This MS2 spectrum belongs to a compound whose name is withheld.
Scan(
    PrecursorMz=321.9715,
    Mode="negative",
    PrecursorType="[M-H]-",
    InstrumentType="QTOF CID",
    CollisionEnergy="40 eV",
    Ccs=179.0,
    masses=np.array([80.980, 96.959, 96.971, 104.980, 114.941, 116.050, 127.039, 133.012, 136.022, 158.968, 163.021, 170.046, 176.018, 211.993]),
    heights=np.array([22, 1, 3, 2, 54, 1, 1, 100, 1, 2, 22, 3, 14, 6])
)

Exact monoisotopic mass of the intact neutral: 322.9786
Give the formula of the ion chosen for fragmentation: C11H10Cl2NO4S-
Annotate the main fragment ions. 211.993 C9H7ClNOS-; 114.941 C4ClS-; 80.980 C4HS-
Composition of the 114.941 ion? C4ClS-
The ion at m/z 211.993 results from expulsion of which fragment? C2H3ClO3
Anyone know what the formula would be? C11H11Cl2NO4S
What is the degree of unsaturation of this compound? 6
Annotated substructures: carboxylic acid, amide, thiophene, aryl chloride
Predicted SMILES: O=C(NC1(C(=O)O)CCOCC1)c1cc(Cl)sc1Cl
Common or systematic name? 4-(2,5-dichlorothiophene-3-amido)oxane-4-carboxylic acid
